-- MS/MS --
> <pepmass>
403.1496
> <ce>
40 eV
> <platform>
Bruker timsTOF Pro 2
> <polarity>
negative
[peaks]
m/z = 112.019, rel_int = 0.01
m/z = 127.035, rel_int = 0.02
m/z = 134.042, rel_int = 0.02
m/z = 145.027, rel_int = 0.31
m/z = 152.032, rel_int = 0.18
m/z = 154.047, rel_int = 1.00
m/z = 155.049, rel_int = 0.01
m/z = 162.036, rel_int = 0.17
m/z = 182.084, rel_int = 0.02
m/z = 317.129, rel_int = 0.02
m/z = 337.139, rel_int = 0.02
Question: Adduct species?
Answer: [M+HCOO]-
Question: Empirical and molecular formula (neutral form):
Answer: C17H21F3N2O3
Question: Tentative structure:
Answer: COC1CCCCN(CC(=O)NCCc2ccc(F)c(F)c2F)C1=O
Question: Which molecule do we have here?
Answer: 2-(3-methoxy-2-oxoazepan-1-yl)-N-[2-(2,3,4-trifluorophenyl)ethyl]acetamide
